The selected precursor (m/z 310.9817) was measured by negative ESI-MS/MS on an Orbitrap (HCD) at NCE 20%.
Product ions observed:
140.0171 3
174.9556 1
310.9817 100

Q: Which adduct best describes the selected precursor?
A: [M-H]-
Q: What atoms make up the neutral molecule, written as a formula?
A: C13H10Cl2N2OS
Q: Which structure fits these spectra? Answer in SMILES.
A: s1cc(-c2ccc(Cl)c(Cl)c2)nc1NC(=O)C1CC1
